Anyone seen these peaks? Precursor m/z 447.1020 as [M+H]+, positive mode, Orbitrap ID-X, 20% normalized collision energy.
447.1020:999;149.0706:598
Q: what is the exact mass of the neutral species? 446.0954
What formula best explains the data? C20H23BrN4O3
Which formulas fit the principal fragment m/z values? 149.0706 C8H9N2O+
Give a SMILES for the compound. O=C(NCCN1CCN(C(=O)COc2ccc(Br)cc2)CC1)c1ccccn1
Proper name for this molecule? N-(2-{4-[(4-bromophenoxy)acetyl]piperazin-1-yl}ethyl)pyridine-2-carboxamide
